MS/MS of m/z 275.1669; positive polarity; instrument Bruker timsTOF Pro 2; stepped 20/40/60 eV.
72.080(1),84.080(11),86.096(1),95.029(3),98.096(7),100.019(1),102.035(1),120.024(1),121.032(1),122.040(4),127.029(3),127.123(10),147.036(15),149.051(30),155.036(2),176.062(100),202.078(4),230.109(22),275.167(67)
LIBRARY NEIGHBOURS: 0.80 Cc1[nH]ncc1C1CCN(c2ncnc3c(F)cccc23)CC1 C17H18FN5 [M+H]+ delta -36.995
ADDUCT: [M+H]+
NEUTRAL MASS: 274.1594
FORMULA: C15H19FN4
FRAGMENTS: 230.109 C13H13FN3+, 176.062 C9H7FN3+, 149.051 C8H6FN2+, 147.036 C8H4FN2+, 84.080 C5H10N+
NEUTRAL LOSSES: C2H7N (dimethylamine or ethylamine) to 230.109
GROUPS: tertiary amine, benzene ring, piperidine, pyrimidine, aryl fluoride
NAME: 1-(5-fluoroquinazolin-4-yl)-N,N-dimethylpiperidin-4-amine
SMILES: N(C)(C)C1CCN(c2ncnc3cccc(F)c23)CC1
